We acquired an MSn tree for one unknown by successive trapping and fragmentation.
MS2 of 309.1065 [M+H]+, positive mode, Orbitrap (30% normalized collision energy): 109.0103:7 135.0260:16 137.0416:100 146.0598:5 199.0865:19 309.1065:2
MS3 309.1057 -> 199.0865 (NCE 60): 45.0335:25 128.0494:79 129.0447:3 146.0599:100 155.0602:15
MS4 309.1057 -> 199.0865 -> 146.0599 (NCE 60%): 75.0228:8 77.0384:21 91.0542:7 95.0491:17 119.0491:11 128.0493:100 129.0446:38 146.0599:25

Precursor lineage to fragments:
C18H17N2OS+ -(C6H6S)-> C12H11N2O+ -(C3H3N)-> C9H8NO+
1. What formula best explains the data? C18H16N2OS
2. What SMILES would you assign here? O=C(NCCSc1ccccc1)c1ccc2ccccc2n1
